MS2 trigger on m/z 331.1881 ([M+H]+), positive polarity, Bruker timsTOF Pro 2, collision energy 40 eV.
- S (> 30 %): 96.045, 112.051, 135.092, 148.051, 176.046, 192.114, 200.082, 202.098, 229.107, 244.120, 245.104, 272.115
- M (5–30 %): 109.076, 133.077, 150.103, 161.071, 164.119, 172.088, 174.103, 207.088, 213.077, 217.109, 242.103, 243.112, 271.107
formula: C16H22N6O2
rdbe: 9
groups: lactam, pyrazole, pyrimidine
smiles: CCOc1cc(NC2CC(=O)N(C)C2c2cnn(C)c2C)ncn1
name: (4R,5S)-5-(1,5-dimethyl-1H-pyrazol-4-yl)-4-[(6-ethoxypyrimidin-4-yl)amino]-1-methylpyrrolidin-2-one
